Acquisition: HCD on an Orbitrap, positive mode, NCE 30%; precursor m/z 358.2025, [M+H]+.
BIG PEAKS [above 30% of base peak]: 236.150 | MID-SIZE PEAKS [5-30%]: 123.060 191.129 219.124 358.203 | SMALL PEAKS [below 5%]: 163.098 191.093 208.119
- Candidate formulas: C22H23N5 (-0.3 ppm), C14H33ClN3O3P (+1.2 ppm), C19H24FN5O (-3.5 ppm), C11H25F2N7O4 (+4.5 ppm); 19 CHNOPSFCl formulas within 5 ppm
- Identify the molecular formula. C19H24FN5O
- Major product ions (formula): 236.150 C11H18N5O+, 219.124 C11H15N4O+, 191.129 C10H15N4+, 163.098 C8H11N4+, 123.060 C8H8F+
- Chemical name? 4-[(3R)-3-{[1-(2-fluorophenyl)ethyl]amino}pyrrolidin-1-yl]-5,6-dimethylpyrimidine-2-carboxamide
- Structure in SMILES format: Cc1nc(C(N)=O)nc(N2CCC(NC(C)c3ccccc3F)C2)c1C
